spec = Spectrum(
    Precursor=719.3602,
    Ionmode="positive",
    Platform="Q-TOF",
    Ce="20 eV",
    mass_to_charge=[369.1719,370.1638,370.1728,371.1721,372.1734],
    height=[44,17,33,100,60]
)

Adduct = [2M+Na]+
Formula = C22H24N2O2
